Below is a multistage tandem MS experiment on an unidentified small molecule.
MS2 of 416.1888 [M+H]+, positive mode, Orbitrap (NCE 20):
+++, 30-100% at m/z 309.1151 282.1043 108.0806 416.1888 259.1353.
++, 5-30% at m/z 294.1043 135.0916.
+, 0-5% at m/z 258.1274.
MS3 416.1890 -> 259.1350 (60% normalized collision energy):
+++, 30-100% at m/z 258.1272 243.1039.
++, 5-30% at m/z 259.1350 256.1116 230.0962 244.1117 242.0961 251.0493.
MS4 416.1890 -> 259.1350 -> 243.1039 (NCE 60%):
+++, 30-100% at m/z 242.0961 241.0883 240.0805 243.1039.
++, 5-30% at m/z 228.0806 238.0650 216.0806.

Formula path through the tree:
C26H27ClN3+ -(C7H10ClN2)-> C19H17N+ -(CH4)-> C18H13N+
1. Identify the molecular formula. C26H26ClN3
2. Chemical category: Organoheterocyclic compounds / Benzocycloheptapyridines
3. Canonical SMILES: Cc1cncc(CN2CCC(=C3c4ccc(Cl)cc4CCc4cccnc43)CC2)c1
4. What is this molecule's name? Rupatadine
